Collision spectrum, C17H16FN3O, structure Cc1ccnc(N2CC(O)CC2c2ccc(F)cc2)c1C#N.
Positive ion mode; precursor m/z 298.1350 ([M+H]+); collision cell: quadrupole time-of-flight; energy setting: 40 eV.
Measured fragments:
#M/Z|RelativeIntensity|annotation
127.055|59|
134.072|64|
146.061|100|C9H8NO+
147.061|74|C10H8F+
148.088|89|
170.072|55|
171.080|87|
176.083|52|C9H10N3O+
CCS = 167.8
